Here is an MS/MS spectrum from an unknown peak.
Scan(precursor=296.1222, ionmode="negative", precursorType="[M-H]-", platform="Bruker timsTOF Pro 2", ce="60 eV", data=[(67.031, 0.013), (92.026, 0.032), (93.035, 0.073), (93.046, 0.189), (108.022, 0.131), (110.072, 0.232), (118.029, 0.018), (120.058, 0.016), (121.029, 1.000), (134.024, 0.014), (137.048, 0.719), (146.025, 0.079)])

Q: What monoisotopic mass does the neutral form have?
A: 297.1289
Q: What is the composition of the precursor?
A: C14H16F2N3O2-
Q: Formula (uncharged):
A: C14H17F2N3O2
Q: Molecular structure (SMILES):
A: c1(CNC(C)c2ncc[nH]2)cc(OC)ccc1OC(F)F
